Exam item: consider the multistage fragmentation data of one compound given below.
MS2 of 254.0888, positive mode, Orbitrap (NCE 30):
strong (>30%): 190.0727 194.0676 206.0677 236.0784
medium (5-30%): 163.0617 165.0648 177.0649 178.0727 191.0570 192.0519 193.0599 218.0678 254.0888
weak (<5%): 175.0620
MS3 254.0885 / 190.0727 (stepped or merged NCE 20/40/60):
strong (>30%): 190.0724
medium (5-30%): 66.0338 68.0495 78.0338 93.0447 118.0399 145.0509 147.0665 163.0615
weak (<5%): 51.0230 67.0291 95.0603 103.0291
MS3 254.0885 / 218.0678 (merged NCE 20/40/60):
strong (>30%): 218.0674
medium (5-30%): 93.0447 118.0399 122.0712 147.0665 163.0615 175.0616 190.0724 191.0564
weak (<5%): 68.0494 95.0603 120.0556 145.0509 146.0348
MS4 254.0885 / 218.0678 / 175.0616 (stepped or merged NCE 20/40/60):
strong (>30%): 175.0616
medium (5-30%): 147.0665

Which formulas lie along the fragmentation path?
C9H12N5O4+, minus CH4O3 gives C8H8N5O+
C9H12N5O4+, minus H4O2 gives C9H8N5O2+, minus CHNO gives C8H7N4O+
1. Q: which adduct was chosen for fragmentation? [M+H]+
2. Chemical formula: C9H11N5O4
3. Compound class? Pteridines and derivatives / Pterins and derivatives
4. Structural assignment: c12ncc(C(O)C(O)CO)nc1c(=O)nc(N)[nH]2
5. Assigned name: neopterin
